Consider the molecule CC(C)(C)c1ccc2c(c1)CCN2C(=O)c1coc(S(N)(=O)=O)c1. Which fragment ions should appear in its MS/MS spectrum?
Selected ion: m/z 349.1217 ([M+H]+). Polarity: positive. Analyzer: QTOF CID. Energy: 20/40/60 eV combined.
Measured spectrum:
strong (>30%): 173.986 293.059 349.122
medium (5-30%): 131.086 156.081 295.057
weak (<5%): 91.055 118.065 128.050 156.960 175.983 184.076
